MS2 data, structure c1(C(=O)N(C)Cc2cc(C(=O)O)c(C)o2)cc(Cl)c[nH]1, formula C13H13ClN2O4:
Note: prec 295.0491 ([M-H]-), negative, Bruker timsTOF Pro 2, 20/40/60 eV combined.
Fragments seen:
STRONG (>30%)	157.0175,124.0768,99.9958,251.0584,197.0126,181.9887
MEDIUM (5-30%)	181.0173,168.0674,209.0487,171.0330,98.9882,126.9831,108.0460,236.0356,194.0389,233.0505
